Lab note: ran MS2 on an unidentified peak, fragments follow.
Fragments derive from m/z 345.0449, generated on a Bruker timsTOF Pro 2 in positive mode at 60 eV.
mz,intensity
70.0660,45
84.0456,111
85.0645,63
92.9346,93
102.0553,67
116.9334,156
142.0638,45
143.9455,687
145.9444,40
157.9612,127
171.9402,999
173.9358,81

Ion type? [M+H]+
Parent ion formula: C13H18BrN2O4+
Assignment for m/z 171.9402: C5H3BrNO+
What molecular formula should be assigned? C13H17BrN2O4
In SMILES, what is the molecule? O=C(O)CCN(C(=O)c1cc(Br)c[nH]1)C1CCOCC1
